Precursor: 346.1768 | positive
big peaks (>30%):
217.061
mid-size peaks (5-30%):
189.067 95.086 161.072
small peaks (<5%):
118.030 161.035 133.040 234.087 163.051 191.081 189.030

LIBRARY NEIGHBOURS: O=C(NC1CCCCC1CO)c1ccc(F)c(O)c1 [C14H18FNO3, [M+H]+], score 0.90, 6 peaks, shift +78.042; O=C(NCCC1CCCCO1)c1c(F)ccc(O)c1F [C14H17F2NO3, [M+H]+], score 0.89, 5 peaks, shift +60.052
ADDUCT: [M+H]+
FORMULA: C18H23N3O4
SMILES: CCn1c(=O)[nH]c2cc(C(=O)NCC3CCC(C)(C)O3)ccc2c1=O
INSTRUMENT: Bruker timsTOF Pro 2
COLLISION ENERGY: 40 eV
CCS: 264.4
